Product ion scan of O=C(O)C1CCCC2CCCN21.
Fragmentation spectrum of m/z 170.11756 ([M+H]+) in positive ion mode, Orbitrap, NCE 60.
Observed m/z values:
{55.05396, 4} = C4H7+
{70.06474, 2} = C4H8N+
{96.08034, 100} = C6H10N+
{122.09605, 6} = C8H12N+
{124.11163, 90} = C8H14N+
